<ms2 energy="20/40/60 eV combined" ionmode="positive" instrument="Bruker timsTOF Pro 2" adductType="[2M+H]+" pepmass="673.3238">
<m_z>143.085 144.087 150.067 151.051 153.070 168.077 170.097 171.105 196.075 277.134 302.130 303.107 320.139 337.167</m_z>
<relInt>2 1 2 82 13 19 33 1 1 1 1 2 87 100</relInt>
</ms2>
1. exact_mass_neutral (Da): 336.1586
2. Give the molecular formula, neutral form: C19H20N4O2
3. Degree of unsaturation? 12
4. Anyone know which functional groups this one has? amide; primary amine; benzene ring; pyrazole
5. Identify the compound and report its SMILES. NCC(NC(=O)c1cc2n(n1)CCCO2)c1ccc2ccccc2c1
6. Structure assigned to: N-[2-amino-1-(naphthalen-2-yl)ethyl]-5H,6H,7H-pyrazolo[3,2-b][1,3]oxazine-2-carboxamide
